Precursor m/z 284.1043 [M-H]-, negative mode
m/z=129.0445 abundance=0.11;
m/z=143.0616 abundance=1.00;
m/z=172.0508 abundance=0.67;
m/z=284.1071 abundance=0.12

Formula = C15H15N3O3
Precursor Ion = C15H14N3O3-
Smiles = O=C(O)CC1(NC(=O)c2ccc3cccnc3n2)CCC1
Name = 2-[1-(1,8-naphthyridine-2-amido)cyclobutyl]acetic acid
Instrument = Bruker timsTOF Pro 2
Collision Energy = 40 eV
Ccs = 172.9
